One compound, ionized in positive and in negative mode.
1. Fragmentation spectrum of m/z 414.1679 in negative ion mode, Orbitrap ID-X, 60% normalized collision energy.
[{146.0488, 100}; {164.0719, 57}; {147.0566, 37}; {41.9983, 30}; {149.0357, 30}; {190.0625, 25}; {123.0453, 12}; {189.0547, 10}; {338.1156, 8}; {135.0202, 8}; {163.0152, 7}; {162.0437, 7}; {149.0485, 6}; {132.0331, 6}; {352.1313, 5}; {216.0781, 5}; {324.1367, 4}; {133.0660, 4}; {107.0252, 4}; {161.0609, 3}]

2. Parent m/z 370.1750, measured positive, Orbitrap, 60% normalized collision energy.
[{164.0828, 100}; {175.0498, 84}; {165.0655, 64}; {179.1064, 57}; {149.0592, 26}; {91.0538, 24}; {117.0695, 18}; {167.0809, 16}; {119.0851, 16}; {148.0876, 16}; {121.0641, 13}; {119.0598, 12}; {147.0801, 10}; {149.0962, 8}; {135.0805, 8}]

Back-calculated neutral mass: 369.1697 from 414.1679 as [M+HCOO]-, 369.1677 from 370.1750 as [M+H]+.
Question: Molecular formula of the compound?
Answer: C20H23N3O4
Question: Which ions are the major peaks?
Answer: from the [M+HCOO]- precursor, 338.1156 C18H16N3O4-; 190.0625 C9H8N3O2-; 147.0566 C8H7N2O-; 146.0488 C8H6N2O-; 41.9983 CNO-
Question: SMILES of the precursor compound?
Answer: COc1cc(C)c(C(C)NC(=O)c2ccc3[nH]c(=O)n(C)c3c2)cc1OC
Question: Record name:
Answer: N-[1-(4,5-dimethoxy-2-methylphenyl)ethyl]-3-methyl-2-oxo-2,3-dihydro-1H-1,3-benzodiazole-5-carboxamide
